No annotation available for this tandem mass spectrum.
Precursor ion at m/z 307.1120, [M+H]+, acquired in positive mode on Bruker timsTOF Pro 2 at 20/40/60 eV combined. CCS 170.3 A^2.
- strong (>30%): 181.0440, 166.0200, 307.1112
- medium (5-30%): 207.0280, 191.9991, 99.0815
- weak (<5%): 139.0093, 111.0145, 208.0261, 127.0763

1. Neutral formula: C15H18N2O3S
2. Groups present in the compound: amide; methoxy; benzene ring; thiazole
3. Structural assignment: COc1cccc2sc(NC(=O)C3CCCOC3C)nc12
